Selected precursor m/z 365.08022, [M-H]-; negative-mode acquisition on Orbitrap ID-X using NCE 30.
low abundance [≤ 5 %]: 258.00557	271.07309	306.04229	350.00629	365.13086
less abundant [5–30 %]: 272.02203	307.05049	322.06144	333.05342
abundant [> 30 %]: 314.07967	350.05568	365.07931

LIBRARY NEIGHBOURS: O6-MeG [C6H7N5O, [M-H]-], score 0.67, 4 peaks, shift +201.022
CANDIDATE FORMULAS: C19H15ClN4O2 (-2.3 ppm), C12H20ClFN6S2 (+3.2 ppm), C11H21F2O9P (-4.4 ppm), C24H14O4 (-4.7 ppm); 75 CHNOPSFCl formulas within 5 ppm
FORMULA: C19H15ClN4O2
RDBE: 14
SMILES: COc1c(Cl)cc2c([nH]c3cnccc32)c1NC(=O)c1cccnc1C
